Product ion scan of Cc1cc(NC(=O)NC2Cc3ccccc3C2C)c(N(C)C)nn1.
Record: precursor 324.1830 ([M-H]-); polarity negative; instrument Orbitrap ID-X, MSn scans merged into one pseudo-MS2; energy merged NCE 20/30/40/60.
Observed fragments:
324.182[27] C18H22N5O-
151.099[999] C7H11N4-
136.075[469] C6H8N4-
65.014[147] C3HN2-
